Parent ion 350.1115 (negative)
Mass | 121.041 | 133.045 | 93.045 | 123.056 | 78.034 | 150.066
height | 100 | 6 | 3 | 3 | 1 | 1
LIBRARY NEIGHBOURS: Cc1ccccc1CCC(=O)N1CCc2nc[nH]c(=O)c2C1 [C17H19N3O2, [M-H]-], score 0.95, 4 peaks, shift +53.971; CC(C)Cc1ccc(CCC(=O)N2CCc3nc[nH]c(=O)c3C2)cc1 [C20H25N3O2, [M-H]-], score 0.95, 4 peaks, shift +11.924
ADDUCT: [M-H]-
FORMULA: C17H16F3N3O2
PRECURSOR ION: C17H15F3N3O2-
FRAGMENTS: 133.045 C9H6F-; 121.041 C6H5N2O-; 93.045 C5H5N2-
NAME: 6-{3-[2-(trifluoromethyl)phenyl]propanoyl}-3H,4H,5H,6H,7H,8H-pyrido[4,3-d]pyrimidin-4-one
SMILES: O=C(CCc1ccccc1C(F)(F)F)N1CCc2nc[nH]c(=O)c2C1
INSTRUMENT: Bruker timsTOF Pro 2
COLLISION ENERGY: 60 eV
CCS: 172.3
